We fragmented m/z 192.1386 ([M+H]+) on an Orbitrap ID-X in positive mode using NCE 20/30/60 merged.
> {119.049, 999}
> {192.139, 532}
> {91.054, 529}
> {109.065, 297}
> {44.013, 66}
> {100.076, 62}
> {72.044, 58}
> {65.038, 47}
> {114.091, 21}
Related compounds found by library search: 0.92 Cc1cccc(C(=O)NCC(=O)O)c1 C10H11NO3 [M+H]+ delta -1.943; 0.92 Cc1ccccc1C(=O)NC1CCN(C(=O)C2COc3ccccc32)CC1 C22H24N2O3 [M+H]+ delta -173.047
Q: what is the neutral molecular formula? C12H17NO
Structure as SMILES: CCN(CC)C(=O)c1cccc(C)c1
Proposed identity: Diethyltoluamide
